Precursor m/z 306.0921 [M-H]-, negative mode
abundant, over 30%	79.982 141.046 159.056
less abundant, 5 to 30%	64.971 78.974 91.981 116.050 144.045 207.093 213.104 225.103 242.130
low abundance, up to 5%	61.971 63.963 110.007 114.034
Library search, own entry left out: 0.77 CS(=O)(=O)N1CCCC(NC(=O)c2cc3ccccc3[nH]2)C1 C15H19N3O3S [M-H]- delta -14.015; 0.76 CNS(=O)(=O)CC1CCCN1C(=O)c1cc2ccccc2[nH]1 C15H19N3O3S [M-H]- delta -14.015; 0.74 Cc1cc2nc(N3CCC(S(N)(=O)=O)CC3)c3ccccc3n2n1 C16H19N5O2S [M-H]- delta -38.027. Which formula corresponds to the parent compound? C14H17N3O3S. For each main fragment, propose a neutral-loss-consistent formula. 159.056 C9H7N2O-, 141.046 C9H5N2-, 116.050 C8H6N-, 79.982 H2NO2S-, 78.974 HNO2S-. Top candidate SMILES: NS(=O)(=O)CC1CCN(C(=O)c2cccc3cc[nH]c23)C1. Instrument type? Bruker timsTOF Pro 2. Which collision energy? 40 eV. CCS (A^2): 165.8.
